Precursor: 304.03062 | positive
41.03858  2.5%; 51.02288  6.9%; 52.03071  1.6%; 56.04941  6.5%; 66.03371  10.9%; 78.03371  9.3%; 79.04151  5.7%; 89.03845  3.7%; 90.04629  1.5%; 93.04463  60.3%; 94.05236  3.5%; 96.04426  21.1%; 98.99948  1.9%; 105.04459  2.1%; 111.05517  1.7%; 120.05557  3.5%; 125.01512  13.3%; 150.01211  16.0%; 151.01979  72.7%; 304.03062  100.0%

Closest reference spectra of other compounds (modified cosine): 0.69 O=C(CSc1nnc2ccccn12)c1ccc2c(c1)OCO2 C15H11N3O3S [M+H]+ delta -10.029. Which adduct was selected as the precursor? [M+H]+. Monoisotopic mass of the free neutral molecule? 303.0233. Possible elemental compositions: C8H9ClF3N3O4 (-0.1 ppm), C14H10ClN3OS (+0.1 ppm), C9H7F2N5O3S (-1.4 ppm), C10H8F2N3O4P (+4.3 ppm), C9H10ClF4N3S (+4.4 ppm); 27 CHNOPSFCl formulas within 5 ppm. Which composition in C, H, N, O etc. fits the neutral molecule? C14H10ClN3OS. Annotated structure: O=C(CSc1nnc2ccccn12)c1ccc(Cl)cc1. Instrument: Orbitrap ID-X, MSn scans merged into one pseudo-MS2. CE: merged NCE 20/40/45/60.
